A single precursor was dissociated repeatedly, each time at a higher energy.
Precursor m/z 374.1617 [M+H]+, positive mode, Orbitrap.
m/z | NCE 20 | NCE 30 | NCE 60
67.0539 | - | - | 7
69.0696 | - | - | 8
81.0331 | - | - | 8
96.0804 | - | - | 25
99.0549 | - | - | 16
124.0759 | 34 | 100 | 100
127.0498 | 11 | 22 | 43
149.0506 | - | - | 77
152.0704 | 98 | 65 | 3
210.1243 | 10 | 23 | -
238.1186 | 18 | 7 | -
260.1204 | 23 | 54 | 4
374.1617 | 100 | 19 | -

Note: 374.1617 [C18H21FN5O3+] is the top peak at low CE, replaced by 124.0759 [C7H10NO+] once the energy is high.
formula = C18H20FN5O3
smiles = C1CCN(CC(=O)N2CCNC2=O)CC1c1nc(-c2ccc(F)cc2)no1
